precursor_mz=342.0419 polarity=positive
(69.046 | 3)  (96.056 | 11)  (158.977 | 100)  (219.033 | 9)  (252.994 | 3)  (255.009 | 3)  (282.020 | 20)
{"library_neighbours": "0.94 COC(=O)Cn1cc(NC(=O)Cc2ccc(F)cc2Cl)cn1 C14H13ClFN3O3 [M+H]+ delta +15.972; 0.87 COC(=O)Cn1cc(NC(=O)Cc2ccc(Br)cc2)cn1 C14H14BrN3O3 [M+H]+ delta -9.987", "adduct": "[M+H]+", "formula": "C14H13Cl2N3O3", "smiles": "COC(=O)Cn1cc(NC(=O)Cc2cccc(Cl)c2Cl)cn1", "name": "methyl 2-{4-[2-(2,3-dichlorophenyl)acetamido]-1H-pyrazol-1-yl}acetate", "instrument": "Bruker timsTOF Pro 2", "collision_energy": "40 eV", "ccs": "179.6"}
